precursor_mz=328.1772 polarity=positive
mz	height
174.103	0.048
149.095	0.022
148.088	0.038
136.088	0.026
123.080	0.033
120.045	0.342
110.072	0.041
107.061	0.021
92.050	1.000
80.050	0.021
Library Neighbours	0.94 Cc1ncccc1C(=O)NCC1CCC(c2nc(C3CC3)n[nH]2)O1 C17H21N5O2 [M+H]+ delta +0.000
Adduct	[M+H]+
Formula	C17H21N5O2
Fragments	174.103 C10H12N3+, 148.088 C8H10N3+, 120.045 C7H6NO+, 110.072 C5H8N3+, 92.050 C6H6N+
Smiles	Cc1ccncc1C(=O)NCC1CCC(c2nc(C3CC3)n[nH]2)O1
Instrument	Bruker timsTOF Pro 2
Collision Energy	60 eV
Ccs	178.6
